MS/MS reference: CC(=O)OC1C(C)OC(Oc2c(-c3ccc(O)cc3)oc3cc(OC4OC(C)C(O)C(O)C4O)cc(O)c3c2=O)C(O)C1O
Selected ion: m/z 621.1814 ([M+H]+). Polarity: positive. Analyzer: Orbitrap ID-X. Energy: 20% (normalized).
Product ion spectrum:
strong (>30%): 129.054 [C6H9O3+] 189.076 [C8H13O5+] 287.055 [C15H11O6+] 433.113 [C21H21O10+]
medium (5-30%): 69.033 [C4H5O+] 83.049 [C5H7O+] 111.044 [C6H7O2+]
weak (<5%): 85.028 [C4H5O2+]
